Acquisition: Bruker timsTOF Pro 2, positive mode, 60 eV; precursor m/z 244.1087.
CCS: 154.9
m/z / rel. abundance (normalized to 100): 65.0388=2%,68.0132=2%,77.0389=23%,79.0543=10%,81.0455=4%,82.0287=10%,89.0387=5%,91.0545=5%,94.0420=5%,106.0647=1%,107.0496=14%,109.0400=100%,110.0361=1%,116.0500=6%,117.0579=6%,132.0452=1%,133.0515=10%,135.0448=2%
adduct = [M+H]+
formula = C13H13N3O2
name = 2-(1-methyl-1H-pyrazole-4-carbonyl)-2,3-dihydro-1H-isoindol-5-ol
smiles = C1c2ccc(O)cc2CN1C(=O)c1cnn(C)c1
